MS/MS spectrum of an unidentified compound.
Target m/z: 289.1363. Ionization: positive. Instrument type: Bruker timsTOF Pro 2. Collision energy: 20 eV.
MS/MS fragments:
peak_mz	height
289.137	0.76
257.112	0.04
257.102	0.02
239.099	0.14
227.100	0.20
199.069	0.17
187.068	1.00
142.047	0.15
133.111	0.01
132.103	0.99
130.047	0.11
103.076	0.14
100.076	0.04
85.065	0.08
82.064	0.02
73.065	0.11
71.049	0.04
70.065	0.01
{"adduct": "[M+H]+", "formula": "C13H18F2N2O3", "smiles": "N(CC(=O)Nc1ccc(F)cc1F)C(C)(CO)COC", "name": "N-(2,4-difluorophenyl)-2-[(1-hydroxy-3-methoxy-2-methylpropan-2-yl)amino]acetamide"}
